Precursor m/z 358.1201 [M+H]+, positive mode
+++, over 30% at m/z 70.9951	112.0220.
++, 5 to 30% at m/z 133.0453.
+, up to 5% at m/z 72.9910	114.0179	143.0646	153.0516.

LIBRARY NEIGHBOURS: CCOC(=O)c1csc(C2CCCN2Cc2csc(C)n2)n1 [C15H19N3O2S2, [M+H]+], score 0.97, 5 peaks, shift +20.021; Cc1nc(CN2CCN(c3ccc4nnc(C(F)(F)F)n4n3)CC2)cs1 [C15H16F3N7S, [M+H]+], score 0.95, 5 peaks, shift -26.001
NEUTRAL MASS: 357.1123
CANDIDATE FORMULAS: C11H21F5NO4P (0.0 ppm), C10H17F6N3O4 (+1.4 ppm), C16H18F3N3OS (+1.6 ppm), C19H17F2N3S (+4.8 ppm), C9H19F4N3O7 (-8.7 ppm); 90 CHNOPSFCl formulas within 10 ppm
FORMULA: C16H18F3N3OS
PRECURSOR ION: C16H19F3N3OS+
SMILES: Cc1nc(CN(C)C(=O)NC(C)c2cccc(C(F)(F)F)c2)cs1
INSTRUMENT: Bruker timsTOF Pro 2
COLLISION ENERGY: 60 eV
CCS: 173.5
